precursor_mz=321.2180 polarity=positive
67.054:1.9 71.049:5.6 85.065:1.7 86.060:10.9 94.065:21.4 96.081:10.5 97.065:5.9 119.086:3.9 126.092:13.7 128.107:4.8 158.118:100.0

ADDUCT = [M+H]+
CANDIDATE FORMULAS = C15H29FN2O4 (-1.3 ppm), C18H28N2O3 (+2.3 ppm), C17H33ClO3 (-3.4 ppm), C13H29ClN6O (+5.0 ppm); 15 CHNOPSFCl formulas within 10 ppm
FORMULA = C18H28N2O3
SMILES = COCC1CC(OC)CN1CC(=O)NCCc1ccccc1C
INSTRUMENT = Bruker timsTOF Pro 2
COLLISION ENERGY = 40 eV
CCS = 175.8
